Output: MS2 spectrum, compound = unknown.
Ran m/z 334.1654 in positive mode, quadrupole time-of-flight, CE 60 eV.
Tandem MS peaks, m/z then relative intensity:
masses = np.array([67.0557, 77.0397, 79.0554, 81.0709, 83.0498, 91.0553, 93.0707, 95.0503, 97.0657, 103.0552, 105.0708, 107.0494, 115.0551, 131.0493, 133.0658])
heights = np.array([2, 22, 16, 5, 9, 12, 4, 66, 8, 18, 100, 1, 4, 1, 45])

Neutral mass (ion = [M+H]+): 334.1654 - 1.0073 = 333.1581 Da.
The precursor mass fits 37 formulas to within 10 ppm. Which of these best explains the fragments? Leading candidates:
C18H23NO5 +1.5 ppm, 99%
C19H19N5O -2.5 ppm, 99%
C16H20FN5O2 -5.9 ppm, 99%
C14H19N7O3 +9.6 ppm, 99%
Candidates C18H23NO5 and C19H19N5O explain the spectrum equally; C18H23NO5 is correct (+1.5 ppm, RDBE 8).
Peak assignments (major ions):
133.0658 C9H9O+, loss of C9H15NO4
105.0708 C8H9+, loss of C10H15NO5
103.0552 C8H7+, loss of C10H17NO5
97.0657 C6H9O+, loss of C12H15NO4
95.0503 C6H7O+, loss of C12H17NO4
91.0553 C7H7+, loss of C11H17NO5; benzyl/tropylium
83.0498 C5H7O+, loss of C13H17NO4
79.0554 C6H7+, loss of C12H17NO5
77.0397 C6H5+, loss of C12H19NO5; phenyl
Interpreted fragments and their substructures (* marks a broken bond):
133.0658 *C1COc2ccccc2C1
97.0657 *C(*)C1CCOCC1
91.0553 *Cc1ccccc1*
83.0498 *C1CCOCC1
Best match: O=C(NCC(C(=O)O)C1CCOCC1)C1COc2ccccc2C1 [C18H23NO5]
